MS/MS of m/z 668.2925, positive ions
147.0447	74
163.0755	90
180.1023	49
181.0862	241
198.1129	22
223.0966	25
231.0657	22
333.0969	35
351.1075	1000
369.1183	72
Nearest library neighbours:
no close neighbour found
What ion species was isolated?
[M+NH4]+
Formula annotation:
C32H42O14
Deduce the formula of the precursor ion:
C32H46NO14+
Assigned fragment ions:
369.1183 C17H21O9+, 351.1075 C17H19O8+, 181.0862 C10H13O3+, 163.0755 C10H11O2+, 147.0447 C9H7O2+
Identify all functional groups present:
ester; phenol; alcohol; glycoside; benzene ring
Putative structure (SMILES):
CC(=O)OCC1(O)CCC2C(COC3OC(CO)C(O)C(O)C3OC(=O)C=Cc3ccc(O)cc3)=COC(OC(=O)CC(C)C)C21
Instrument:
Orbitrap ID-X
CE:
15% (normalized)
